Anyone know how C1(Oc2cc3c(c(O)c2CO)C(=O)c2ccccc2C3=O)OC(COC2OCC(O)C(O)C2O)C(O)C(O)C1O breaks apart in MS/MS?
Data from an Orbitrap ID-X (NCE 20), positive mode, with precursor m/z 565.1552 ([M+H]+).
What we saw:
253.0495 100
349.0708 5
271.0605 3
